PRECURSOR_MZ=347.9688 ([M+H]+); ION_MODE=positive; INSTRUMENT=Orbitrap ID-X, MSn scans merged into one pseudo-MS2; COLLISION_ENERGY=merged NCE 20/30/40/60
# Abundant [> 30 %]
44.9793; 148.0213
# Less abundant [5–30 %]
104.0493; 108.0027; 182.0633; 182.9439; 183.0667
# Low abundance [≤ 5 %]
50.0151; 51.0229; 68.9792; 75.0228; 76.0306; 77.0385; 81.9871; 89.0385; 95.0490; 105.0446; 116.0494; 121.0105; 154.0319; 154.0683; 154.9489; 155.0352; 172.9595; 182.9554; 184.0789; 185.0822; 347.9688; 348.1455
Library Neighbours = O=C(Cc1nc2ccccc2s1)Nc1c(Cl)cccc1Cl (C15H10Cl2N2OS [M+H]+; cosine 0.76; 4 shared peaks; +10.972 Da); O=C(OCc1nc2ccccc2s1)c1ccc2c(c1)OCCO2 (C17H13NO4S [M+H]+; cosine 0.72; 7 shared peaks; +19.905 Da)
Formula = C15H10BrNO2S
Smiles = O=C(OCc1nc2ccccc2s1)c1cccc(Br)c1
